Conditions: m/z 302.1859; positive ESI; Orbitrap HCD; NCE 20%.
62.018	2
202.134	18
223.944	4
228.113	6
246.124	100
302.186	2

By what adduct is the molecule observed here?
[M+H]+
What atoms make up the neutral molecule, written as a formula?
C17H23N3O2
Formula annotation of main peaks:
246.124 C13H16N3O2+; 228.113 C13H14N3O+; 202.134 C12H16N3+
Structure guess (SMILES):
CC(C)(C)OC(=O)N1CCC(c2nc3ccccc3n2C)C1
